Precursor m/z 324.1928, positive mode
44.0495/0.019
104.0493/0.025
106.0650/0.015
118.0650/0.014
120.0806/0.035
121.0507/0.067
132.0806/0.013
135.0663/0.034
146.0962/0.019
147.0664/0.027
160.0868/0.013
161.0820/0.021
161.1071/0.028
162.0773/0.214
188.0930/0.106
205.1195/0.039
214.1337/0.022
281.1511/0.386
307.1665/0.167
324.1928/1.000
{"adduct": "[M+H]+", "formula": "C17H21N7", "groups": "primary amine; aniline nitrogen; benzene ring; piperazine; pyrazole; pyrimidine", "smiles": "NCCn1ncc2c(N3CCN(c4ccccc4)CC3)ncnc21", "instrument": "Orbitrap ID-X", "collision_energy": "NCE 20/45/60 merged"}
